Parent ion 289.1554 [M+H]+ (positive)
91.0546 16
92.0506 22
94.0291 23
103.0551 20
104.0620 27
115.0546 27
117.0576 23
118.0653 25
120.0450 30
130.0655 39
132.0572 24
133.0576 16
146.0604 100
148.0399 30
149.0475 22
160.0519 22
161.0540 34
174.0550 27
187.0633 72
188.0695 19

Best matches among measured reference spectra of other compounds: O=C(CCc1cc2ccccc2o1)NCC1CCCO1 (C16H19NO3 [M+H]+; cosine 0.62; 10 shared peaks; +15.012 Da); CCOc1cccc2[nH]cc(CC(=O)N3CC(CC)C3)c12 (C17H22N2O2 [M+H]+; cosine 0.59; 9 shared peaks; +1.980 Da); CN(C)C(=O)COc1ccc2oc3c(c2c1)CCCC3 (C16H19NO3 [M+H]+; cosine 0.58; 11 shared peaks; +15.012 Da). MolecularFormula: C16H20N2O3. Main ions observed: 187.0633 C11H9NO2+, 146.0604 C9H8NO+, 130.0655 C9H8N+. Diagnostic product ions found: 91.0546 = benzyl/tropylium. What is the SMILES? O=C(NCC)c1cc2c(OCC)cc3c(c2[nH]1)OC(C)C3. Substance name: 5-ethoxy-N-ethyl-2-methyl-2H,3H,8H-furo[3,2-g]indole-7-carboxamide. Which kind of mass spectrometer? Bruker timsTOF Pro 2. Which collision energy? 60 eV. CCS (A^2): 173.6.
